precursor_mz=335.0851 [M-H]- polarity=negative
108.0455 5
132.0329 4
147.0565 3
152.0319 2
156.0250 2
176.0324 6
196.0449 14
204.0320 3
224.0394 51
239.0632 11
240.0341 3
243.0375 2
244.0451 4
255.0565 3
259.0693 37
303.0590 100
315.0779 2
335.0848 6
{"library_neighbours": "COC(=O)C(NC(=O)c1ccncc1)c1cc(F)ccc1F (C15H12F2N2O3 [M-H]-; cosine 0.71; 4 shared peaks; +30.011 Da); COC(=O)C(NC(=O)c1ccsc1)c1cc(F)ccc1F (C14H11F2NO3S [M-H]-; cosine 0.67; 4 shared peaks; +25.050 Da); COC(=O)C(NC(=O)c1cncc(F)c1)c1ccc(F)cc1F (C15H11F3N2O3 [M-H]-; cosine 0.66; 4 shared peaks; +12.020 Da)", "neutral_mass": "336.0922", "candidate_formulas": "C16H14F2N2O4 (+0.6 ppm), C11H15ClF2N6O2 (+3.2 ppm), C12H23Cl2FO5 (+5.1 ppm), C14H13F5N2O2 (+7.9 ppm); 95 CHNOPSFCl formulas within 10 ppm", "formula": "C16H14F2N2O4", "fragments": "303.0590 C15H9F2N2O3-; 259.0693 C14H9F2N2O-; 132.0329 C7H4N2O-; 108.0455 C6H6NO-", "neutral_losses": "CH4O (methanol) to 303.0590", "name": "methyl 2-(2,5-difluorophenyl)-2-[(1-methyl-2-oxo-1,2-dihydropyridin-4-yl)formamido]acetate", "smiles": "COC(=O)C(NC(=O)c1ccn(C)c(=O)c1)c1cc(F)ccc1F", "instrument": "Bruker timsTOF Pro 2", "collision_energy": "stepped 20/40/60 eV", "ccs": "179.8"}
